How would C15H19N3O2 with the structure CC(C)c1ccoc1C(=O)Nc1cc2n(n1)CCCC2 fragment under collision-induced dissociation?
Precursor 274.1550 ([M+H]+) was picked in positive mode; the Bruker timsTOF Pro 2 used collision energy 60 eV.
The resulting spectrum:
{122.036 [999] C5H4N3O+; 240.115 [378] C14H14N3O+; 91.055 [252] C7H7+; 109.029 [208]; 148.088 [184] C8H10N3+; 106.041 [118] C5H4N3+; 77.039 [112] C6H5+; 136.087 [108] C7H10N3+}
CCS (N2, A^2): 168.5
